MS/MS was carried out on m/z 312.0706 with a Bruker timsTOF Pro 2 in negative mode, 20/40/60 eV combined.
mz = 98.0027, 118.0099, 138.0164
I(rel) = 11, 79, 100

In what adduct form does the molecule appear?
[M-H]-
Which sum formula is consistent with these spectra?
C15H9F2N5O
What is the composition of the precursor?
C15H8F2N5O-
Connectivity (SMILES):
c1[nH]n(C)c2nccc(=NC(=O)c3c(F)cc(C#N)cc3F)c1-2
